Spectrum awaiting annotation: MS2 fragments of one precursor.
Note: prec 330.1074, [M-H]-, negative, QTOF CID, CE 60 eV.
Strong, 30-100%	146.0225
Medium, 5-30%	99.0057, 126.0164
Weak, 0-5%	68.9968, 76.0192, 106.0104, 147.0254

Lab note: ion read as [M-H]-, so M = 330.1074 + 1.0073 = 331.1147 Da.
formula_candidates=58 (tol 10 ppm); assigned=C14H16F3N3O3; error=+0.9 ppm; rdbe=7
Fragment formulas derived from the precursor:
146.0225 C6H3F3N-, loss of C8H12N2O3
126.0164 C6H2F2N-, loss of C8H13FN2O3
106.0104 C6HFN-, loss of C8H14F2N2O3
68.9968 CF3-, loss of C13H15N3O3
Q: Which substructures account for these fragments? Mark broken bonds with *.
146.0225 *c1ccncc1C(F)(F)F
68.9968 *C(F)(F)F
Output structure CC(NC(=O)c1ccncc1C(F)(F)F)C(=O)N1CCOCC1, formula C14H16F3N3O3.
